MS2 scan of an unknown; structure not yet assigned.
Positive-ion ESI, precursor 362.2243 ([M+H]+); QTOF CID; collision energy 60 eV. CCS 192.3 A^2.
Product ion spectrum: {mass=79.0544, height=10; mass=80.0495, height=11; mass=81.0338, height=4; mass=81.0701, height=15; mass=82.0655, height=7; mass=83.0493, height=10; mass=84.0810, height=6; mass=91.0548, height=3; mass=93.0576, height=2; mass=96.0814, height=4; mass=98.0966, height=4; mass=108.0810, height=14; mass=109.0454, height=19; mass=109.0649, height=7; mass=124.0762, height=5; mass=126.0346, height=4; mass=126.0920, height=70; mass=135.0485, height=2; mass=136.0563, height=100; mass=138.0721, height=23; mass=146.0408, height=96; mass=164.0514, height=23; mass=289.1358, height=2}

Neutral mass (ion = [M+H]+): 362.2243 - 1.0073 = 361.2170 Da.
Against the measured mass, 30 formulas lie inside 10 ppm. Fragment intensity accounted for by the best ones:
C20H28FN3O2 +1.3 ppm, 100%
C16H24FN9 +8.7 ppm, 72%
C25H28FN -9.8 ppm, 72%
In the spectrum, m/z 289.1358 is attributed to C16H18FN2O2+ from C20H28FN3O2, which C16H24FN9 cannot reproduce.
Highest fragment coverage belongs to C20H28FN3O2, which deviates by +1.3 ppm and has RDBE 8.
Explained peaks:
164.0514 C9H7FNO+, loss of C11H22N2O
146.0408 C9H5FN+, loss of C11H24N2O2
138.0721 C8H9FN+, loss of C12H20N2O2
136.0563 C8H7FN+, loss of C12H22N2O2
126.0920 C7H12NO+, loss of C13H17FN2O
109.0454 C7H6F+, loss of C13H23N3O2; fluorobenzyl
108.0810 C7H10N+, loss of C13H19FN2O2
81.0701 C6H9+, loss of C14H20FN3O2
80.0495 C5H6N+, loss of C15H23FN2O2
Fragment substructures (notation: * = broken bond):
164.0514 *C(=O)N1CCc2cc(F)ccc21
138.0721 *N1CCc2cc(F)ccc21
136.0563 *N1CCc2cc(F)ccc21
109.0454 *Cc1cc(F)ccc1*
All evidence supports C20H28FN3O2 with the connectivity c1cc(F)cc2c1N(C(=O)CC1CCCN(C(=O)NCC(C)C)C1)CC2.
Why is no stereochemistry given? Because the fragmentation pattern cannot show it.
